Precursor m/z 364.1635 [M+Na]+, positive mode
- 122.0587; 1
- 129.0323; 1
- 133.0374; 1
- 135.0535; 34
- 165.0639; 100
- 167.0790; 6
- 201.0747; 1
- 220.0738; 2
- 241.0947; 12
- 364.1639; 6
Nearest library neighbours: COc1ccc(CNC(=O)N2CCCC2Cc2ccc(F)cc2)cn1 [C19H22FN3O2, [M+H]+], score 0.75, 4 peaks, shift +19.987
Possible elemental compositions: C19H23N3O3 (+1.0 ppm), C12H29ClN5O2P (-1.3 ppm), C13H29Cl2N5O (-1.9 ppm), C12H20FN9O2 (+5.5 ppm); 42 CHNOPSFCl formulas within 10 ppm
Formula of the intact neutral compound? C19H23N3O3
Peak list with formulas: 241.0947 C12H14N2NaO2+; 167.0790 C6H12N2NaO2+; 165.0639 C6H10N2NaO2+; 135.0535 C5H8N2NaO+
Give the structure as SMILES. COC1CC(C(N)=O)N(Cc2ccccc2OCc2ccccn2)C1
Instrument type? Bruker timsTOF Pro 2
Collision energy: 40 eV
Collision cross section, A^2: 176.3
